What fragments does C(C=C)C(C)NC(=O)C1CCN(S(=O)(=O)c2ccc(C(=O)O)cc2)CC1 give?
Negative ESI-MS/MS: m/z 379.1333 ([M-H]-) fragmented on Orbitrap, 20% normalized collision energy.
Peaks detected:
379.133 999 C18H23N2O5S-
335.143 656 C17H23N2O3S-
156.012 169 C6H6NO2S-
141.001 250 C6H5O2S-
